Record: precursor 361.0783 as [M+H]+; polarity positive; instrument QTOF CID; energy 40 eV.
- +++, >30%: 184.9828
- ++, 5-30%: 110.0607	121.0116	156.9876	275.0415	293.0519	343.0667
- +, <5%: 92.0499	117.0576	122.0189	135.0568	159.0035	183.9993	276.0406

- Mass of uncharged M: 360.0699
- Molecular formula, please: C18H17ClN2O2S
- Fragment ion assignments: 293.0519 C14H14ClN2OS+, 184.9828 C8H6ClOS+, 156.9876 C7H6ClS+
- What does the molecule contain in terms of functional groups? amide; thioether; benzene ring; aryl chloride
- Output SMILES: CSc1ccc(Cl)c(C(=O)Nc2cccc(NC(=O)C3CC3)c2)c1
